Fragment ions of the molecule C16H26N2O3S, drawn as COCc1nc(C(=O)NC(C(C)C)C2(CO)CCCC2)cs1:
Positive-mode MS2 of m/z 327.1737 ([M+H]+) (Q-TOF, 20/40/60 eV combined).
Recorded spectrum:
tall (>30%): 81.0699 / 95.0856 / 141.0122 / 156.0120 / 173.0388 / 327.1739
medium (5-30%): 67.0543 / 79.0543 / 99.9853 / 137.1331 / 175.0362 / 309.1635
short (<5%): 71.9903 / 158.0081 / 227.0856
CCS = 179.5
